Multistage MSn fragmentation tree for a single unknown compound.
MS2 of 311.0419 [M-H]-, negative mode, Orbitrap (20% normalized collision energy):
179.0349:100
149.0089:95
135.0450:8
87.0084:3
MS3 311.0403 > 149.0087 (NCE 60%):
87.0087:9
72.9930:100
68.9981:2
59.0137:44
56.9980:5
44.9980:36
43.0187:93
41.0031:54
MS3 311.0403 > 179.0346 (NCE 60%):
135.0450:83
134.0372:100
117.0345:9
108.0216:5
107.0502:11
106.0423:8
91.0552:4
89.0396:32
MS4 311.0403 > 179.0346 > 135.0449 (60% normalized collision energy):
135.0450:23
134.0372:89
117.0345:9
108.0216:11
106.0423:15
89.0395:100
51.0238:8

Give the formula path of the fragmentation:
C13H11O9- -(C9H6O3)-> C4H5O6-
C13H11O9- -(C4H4O5)-> C9H7O4- -(CO2)-> C8H7O2-
{"formula": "C13H12O9", "np_class": "Shikimates and Phenylpropanoids > Phenylpropanoids (C6-C3) > Cinnamic acids and derivatives", "name": "caftaric acid", "smiles": "O=C(C=Cc1ccc(O)c(O)c1)OC(C(=O)O)C(O)C(=O)O"}
